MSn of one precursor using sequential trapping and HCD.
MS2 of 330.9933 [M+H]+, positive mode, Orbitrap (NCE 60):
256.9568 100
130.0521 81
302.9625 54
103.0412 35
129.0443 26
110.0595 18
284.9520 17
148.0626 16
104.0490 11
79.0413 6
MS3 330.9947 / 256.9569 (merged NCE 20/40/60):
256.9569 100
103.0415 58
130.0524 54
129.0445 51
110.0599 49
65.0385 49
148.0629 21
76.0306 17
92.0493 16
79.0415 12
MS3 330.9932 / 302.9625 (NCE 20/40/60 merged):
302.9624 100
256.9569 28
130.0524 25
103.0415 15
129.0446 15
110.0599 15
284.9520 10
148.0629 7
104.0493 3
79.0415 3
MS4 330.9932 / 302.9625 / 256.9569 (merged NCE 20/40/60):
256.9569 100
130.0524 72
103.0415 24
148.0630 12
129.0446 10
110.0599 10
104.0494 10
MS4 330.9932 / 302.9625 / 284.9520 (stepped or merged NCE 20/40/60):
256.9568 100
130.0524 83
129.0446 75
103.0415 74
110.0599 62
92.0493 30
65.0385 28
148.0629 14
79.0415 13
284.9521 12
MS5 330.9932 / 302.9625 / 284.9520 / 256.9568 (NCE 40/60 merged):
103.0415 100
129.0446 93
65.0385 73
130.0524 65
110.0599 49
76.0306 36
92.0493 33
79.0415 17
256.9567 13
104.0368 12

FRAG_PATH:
C11H12IN2O2+, minus C3H6O2 gives C8H6IN2+
C11H12IN2O2+, minus C2H4 gives C9H8IN2O2+, minus CH2O2 gives C8H6IN2+
C11H12IN2O2+, minus C2H4 gives C9H8IN2O2+, minus H2O gives C9H6IN2O+, minus CO gives C8H6IN2+
What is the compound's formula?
C11H11IN2O2
Molecular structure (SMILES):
CCOC(=O)c1nc2ccc(C)cn2c1I
